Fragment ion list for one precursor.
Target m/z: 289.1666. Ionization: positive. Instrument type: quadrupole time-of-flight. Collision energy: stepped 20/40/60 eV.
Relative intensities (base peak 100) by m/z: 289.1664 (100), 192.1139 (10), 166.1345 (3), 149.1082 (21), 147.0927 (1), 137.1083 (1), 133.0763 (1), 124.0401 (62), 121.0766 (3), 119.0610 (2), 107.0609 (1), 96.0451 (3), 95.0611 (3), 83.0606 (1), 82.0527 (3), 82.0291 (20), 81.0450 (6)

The [M+H]+ assignment implies a neutral mass of 289.1666 - 1.0073 = 288.1593 Da.
Within 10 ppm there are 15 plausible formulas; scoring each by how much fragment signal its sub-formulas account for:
C12H21FN4O3 -1.5 ppm, 90%
C15H20N4O2 +2.4 ppm, 100%
C13H25N2O3P -3.3 ppm, 97%
C10H21ClN8 +5.4 ppm, 97%
C8H17FN10O +7.8 ppm, 100%
Fragment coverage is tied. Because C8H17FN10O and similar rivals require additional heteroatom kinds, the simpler C15H20N4O2 is chosen (+2.4 ppm; RDBE 8).
Interpreting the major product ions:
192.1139 C10H14N3O+, loss of C5H7NO
149.1082 C9H13N2+, loss of C6H8N2O2
124.0401 C6H6NO2+, loss of C9H15N3
82.0291 C4H4NO+, loss of C11H17N3O
81.0450 C4H5N2+, loss of C11H16N2O2
Compound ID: 1-(2,5-dimethyl-1,3-oxazole-4-carbonyl)-4-[(1H-imidazol-2-yl)methyl]piperidine; molecular formula C15H20N4O2; SMILES c1c[nH]c(CC2CCN(C(=O)c3nc(C)oc3C)CC2)n1
